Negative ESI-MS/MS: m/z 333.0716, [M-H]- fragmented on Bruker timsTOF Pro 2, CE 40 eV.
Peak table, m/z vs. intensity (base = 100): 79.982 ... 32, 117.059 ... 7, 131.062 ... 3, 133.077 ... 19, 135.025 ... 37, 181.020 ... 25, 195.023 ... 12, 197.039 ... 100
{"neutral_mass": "334.0787", "precursor_ion": "C16H14FN2O3S-", "fragments": "195.023 C8H7N2O2S-, 135.025 C8H4FO-, 79.982 H2NO2S-", "formula": "C16H15FN2O3S", "rdbe": "10", "groups": "amide; sulfonamide; benzene ring; aryl fluoride", "smiles": "NS(=O)(=O)c1ccc2c(c1)N(C(=O)Cc1ccccc1F)CC2"}
